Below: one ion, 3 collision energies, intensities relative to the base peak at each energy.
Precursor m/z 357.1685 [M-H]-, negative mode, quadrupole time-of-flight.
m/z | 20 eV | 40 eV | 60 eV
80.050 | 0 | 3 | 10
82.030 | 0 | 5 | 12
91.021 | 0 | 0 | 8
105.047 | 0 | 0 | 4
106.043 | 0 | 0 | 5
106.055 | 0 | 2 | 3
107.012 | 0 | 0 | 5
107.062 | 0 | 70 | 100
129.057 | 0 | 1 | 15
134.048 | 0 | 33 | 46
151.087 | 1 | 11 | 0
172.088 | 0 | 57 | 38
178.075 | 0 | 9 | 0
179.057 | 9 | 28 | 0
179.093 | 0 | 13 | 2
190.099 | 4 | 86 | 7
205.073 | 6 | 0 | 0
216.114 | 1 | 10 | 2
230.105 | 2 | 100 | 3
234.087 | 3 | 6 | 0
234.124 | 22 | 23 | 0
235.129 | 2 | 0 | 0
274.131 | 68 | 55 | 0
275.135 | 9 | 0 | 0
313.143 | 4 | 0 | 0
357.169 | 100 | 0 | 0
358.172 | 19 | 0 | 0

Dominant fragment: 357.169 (C17H21N6O3-) at low energy, 107.062 (C6H7N2-) at high energy.
Determine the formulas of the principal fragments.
274.131 C13H16N5O2-; 234.124 C12H16N3O2-; 230.105 C11H12N5O-; 190.099 C10H12N3O-; 179.093 C8H11N4O-; 179.057 C7H7N4O2-; 172.088 C10H10N3-; 151.087 C8H11N2O-
Which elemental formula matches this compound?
C17H22N6O3
Annotated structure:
CC1Cc2c(C(=O)N3CCN(c4cnn(C)c4)C(=O)C3)n[nH]c2C(C)O1
